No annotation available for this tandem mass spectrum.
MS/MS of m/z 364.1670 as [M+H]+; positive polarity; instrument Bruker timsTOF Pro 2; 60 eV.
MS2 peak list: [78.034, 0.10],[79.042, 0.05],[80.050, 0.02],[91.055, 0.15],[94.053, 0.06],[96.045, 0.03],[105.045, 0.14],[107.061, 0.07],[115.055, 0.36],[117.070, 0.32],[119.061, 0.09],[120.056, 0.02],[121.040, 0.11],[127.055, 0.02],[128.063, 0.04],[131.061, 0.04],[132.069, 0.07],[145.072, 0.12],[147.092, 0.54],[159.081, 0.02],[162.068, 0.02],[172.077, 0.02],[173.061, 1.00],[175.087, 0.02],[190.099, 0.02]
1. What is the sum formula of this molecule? C21H21N3O3
2. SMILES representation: Cc1c(C(=O)NC2CCCN(c3cccnc3)C2=O)oc2c(C)cccc12
